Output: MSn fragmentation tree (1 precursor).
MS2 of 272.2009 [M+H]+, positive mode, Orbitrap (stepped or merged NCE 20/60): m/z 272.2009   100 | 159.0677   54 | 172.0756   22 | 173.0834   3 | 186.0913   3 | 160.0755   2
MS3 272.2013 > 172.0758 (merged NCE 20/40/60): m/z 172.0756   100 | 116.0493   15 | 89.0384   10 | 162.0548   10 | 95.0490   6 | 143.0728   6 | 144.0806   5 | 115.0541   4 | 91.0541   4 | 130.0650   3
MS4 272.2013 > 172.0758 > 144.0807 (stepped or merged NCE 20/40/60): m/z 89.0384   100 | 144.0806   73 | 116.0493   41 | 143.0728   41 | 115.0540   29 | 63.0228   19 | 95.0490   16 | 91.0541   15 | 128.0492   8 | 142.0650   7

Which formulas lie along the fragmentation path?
C18H26NO+ -(C7H16)-> C11H10NO+ -(CO)-> C10H10N+
FORMULA	C18H25NO
SMILES	CCCCCCCCCc1cc(=O)c2ccccc2[nH]1
NAME	2-Nonylquinolin-4(1h)-One
REPORTED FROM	Ruta graveolens, Pseudomonas aeruginosa
